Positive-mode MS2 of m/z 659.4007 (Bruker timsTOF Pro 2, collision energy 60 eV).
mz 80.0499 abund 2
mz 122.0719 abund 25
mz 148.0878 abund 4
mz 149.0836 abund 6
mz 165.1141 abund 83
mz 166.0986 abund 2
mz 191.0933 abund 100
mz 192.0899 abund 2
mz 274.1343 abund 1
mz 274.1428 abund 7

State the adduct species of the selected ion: [2M+H]+
State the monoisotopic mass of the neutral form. 329.1964
Give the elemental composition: C16H23N7O
What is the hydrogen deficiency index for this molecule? 9
What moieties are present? urea; piperazine; pyrazole; pyrimidine
Structure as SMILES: C1CN(C(=O)Nc2cnn(C(C)(C)C)c2)CCN1c1ncccn1
